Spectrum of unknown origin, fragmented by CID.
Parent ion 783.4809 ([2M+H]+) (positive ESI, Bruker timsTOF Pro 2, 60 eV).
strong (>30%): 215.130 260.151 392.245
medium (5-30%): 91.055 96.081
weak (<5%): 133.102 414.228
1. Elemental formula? C23H29N5O
2. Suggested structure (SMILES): c12ccccn1c(C1CCN(CC(=O)NC(CCC)c3ccccc3)CC1)nn2
